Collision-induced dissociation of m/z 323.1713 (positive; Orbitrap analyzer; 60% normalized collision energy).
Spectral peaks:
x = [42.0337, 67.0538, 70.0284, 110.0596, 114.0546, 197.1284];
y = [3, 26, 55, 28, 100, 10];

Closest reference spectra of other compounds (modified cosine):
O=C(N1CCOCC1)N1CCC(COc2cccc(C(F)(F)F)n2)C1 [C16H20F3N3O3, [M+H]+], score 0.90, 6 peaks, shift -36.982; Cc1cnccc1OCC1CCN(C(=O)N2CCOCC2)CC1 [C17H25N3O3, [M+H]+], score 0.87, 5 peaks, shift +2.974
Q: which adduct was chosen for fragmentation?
[M+H]+
Neutral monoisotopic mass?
322.1641
Provide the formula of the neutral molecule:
C15H22N4O4
Identify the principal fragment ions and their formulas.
114.0546 C5H8NO2+, 110.0596 C6H8NO+, 70.0284 C3H4NO+
Write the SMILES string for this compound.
COc1cncc(OC2CCCN(C(=O)N3CCOCC3)C2)n1
